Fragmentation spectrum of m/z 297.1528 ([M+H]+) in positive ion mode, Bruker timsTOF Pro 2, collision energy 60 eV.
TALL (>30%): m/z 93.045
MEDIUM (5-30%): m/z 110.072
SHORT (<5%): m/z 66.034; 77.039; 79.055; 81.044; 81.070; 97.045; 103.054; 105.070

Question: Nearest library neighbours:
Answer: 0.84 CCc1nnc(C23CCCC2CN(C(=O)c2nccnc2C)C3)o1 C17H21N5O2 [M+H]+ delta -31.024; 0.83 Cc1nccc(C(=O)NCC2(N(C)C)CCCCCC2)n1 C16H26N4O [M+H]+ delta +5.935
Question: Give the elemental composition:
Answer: C14H18F2N4O
Question: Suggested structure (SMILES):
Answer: O=C(NCc1cnccn1)NC1CCC2(CC1)CC2(F)F
